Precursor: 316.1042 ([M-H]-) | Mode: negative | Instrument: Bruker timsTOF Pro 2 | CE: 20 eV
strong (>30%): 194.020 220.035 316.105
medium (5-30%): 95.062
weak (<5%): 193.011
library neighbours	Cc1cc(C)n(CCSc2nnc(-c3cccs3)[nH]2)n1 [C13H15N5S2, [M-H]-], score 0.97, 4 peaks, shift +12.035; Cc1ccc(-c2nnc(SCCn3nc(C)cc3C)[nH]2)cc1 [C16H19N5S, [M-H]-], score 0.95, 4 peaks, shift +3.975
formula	C15H16FN5S
name	3-{[2-(3,5-dimethyl-1H-pyrazol-1-yl)ethyl]sulfanyl}-5-(2-fluorophenyl)-4H-1,2,4-triazole
smiles	Cc1cc(C)n(CCSc2nnc(-c3ccccc3F)[nH]2)n1
